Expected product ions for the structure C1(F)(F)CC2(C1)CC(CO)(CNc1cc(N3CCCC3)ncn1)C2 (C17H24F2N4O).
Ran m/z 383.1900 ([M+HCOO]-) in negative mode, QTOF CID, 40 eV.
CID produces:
[119.048, 3.1]|[121.067, 2.3]|[139.056, 3.6]|[159.062, 15.9]|[163.099, 100.0]|[267.160, 11.3]|[267.165, 4.1]|[279.164, 10.3]|[297.172, 55.4]|[317.180, 18.1]|[337.185, 31.7]
Ion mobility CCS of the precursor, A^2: 197.0
